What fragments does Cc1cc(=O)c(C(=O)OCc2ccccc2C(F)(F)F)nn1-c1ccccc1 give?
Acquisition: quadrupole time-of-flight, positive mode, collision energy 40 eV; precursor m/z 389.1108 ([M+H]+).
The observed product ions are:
159.042:100[C8H6F3+] 185.072:29 109.045:6[C7H6F+] 213.067:3 142.053:2[C9H6N2+]
Ion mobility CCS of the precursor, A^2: 183.3
